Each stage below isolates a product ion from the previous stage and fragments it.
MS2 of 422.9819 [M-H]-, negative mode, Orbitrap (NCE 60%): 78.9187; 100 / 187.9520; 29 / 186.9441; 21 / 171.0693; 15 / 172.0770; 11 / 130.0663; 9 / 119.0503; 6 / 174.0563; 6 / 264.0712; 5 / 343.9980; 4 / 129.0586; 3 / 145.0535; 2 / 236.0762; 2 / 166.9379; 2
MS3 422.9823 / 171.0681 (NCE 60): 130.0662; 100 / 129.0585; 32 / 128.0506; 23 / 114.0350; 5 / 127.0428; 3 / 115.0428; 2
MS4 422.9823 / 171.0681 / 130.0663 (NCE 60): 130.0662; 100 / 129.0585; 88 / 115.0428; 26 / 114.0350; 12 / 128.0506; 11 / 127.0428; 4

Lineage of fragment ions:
C17H13BrFN2O3S-, minus C6H4BrFNO2S gives C11H9NO-, minus C2HO gives C9H8N-
- Which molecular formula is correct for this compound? C17H14BrFN2O3S
- SMILES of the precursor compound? Cc1noc(C)c1-c1ccc(S(=O)(=O)Nc2ccc(Br)cc2F)cc1
- Any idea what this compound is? N-(4-BROMO-2-FLUOROPHENYL)-4-(3,5-DIMETHYL-1,2-OXAZOL-4-YL)BENZENE-1-SULFONAMIDE
